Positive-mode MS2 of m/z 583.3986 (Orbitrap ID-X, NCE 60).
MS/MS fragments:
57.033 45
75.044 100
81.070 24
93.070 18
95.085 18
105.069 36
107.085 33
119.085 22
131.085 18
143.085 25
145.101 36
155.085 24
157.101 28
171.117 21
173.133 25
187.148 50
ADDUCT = [M+H-2H2O]+
FORMULA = C36H58O8
SMILES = CC1OC(OC2CCC3(C)C(CCC4(C)C3C=CC35OCC6(CCC(C)(C)CC63)C(O)CC45C)C2(C)CO)C(O)C(O)C1O
